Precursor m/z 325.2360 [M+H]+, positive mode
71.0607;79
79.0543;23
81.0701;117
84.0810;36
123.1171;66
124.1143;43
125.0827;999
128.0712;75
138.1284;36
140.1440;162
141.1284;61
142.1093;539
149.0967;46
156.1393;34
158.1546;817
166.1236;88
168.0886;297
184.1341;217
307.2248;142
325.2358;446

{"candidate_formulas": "C20H33FS (+0.1 ppm), C14H33ClN4O2 (-1.5 ppm), C15H28N6O2 (+4.2 ppm); 15 CHNOPSFCl formulas within 10 ppm", "formula": "C15H28N6O2", "smiles": "CC(C)CC1(CO)CCCN1C(=O)NCc1nnc(N(C)C)[nH]1", "instrument": "Bruker timsTOF Pro 2", "collision_energy": "20/40/60 eV combined"}
